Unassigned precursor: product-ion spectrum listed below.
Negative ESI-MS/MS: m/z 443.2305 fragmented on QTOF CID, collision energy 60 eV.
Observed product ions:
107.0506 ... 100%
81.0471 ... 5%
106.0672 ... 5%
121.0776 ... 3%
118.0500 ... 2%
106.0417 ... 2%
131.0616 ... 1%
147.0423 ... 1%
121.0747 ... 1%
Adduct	[M+HCOO]-
Neutral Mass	398.2318
Fragments	107.0506 C7H7O-, 106.0672 C7H8N-, 81.0471 C4H5N2-
Formula	C22H30N4O3
Smiles	O(CC(=O)NCC1CC(=O)N(C(C)(C)C)C1c1cnn(C)c1)c1ccccc1C
